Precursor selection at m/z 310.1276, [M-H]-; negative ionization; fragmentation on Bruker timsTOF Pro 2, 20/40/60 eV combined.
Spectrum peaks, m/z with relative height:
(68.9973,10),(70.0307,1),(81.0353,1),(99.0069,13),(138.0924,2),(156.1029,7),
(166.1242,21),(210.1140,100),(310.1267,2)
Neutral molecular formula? C13H20F3NO4
Output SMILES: O=C(O)CCC1CCCCN1C(=O)CCOCC(F)(F)F
